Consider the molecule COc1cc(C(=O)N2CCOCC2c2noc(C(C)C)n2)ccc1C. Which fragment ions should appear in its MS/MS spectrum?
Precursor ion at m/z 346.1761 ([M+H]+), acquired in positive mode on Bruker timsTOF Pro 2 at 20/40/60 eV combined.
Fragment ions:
BEGIN PEAKS
77.0387 | 72
91.0545 | 275
106.0414 | 36
121.0651 | 159
149.0602 | 1000
END PEAKS
CCS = 184.5
